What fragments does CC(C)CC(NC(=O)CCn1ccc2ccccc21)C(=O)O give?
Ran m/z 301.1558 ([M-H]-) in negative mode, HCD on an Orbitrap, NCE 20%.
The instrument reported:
major, > 30 % | 116.050 [C8H6N-],184.096 [C9H14NO3-]
moderate, 5–30 % | 130.086 [C6H12NO2-],140.107 [C8H14NO-],301.154 [C17H21N2O3-]
